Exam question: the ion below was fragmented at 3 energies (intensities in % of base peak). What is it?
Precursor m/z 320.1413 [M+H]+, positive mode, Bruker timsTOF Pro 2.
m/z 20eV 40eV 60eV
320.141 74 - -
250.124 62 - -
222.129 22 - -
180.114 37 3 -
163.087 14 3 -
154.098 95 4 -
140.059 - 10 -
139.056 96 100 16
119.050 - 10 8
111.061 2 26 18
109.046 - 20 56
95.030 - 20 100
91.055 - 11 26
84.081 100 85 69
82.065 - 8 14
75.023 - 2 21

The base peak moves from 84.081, C5H10N+, at the lowest energy to 95.030, C6H4F+, at the highest.
Question: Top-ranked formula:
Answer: C16H18FN3O3
Question: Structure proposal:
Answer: CC(Oc1cccc(F)c1)C(=O)N1CCCCC1c1ncon1
Question: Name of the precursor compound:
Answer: 2-(3-fluorophenoxy)-1-[2-(1,2,4-oxadiazol-3-yl)piperidin-1-yl]propan-1-one
